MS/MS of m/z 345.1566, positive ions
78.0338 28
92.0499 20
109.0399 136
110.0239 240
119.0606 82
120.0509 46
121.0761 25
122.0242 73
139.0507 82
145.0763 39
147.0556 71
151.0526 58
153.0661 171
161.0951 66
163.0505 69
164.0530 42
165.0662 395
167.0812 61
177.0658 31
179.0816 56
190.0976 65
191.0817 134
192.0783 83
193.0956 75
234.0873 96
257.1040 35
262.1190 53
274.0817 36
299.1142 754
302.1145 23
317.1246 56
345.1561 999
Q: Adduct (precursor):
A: [M+H]+
Q: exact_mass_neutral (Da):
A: 344.1485
Q: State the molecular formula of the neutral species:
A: C17H20N4O4
Q: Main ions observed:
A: 299.1142 C15H15N4O3+, 234.0873 C11H12N3O3+, 192.0783 C9H10N3O2+, 191.0817 C10H11N2O2+, 165.0662 C8H9N2O2+, 153.0661 C7H9N2O2+, 110.0239 C5H4NO2+, 109.0399 C5H5N2O+
Q: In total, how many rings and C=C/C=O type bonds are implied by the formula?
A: 10
Q: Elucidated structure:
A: CCOC(=O)c1ccc(N2CCN(C(=O)c3cc(C)on3)CC2)nc1
Q: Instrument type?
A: Bruker timsTOF Pro 2
Q: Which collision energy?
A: stepped 20/40/60 eV
Q: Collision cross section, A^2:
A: 181.5
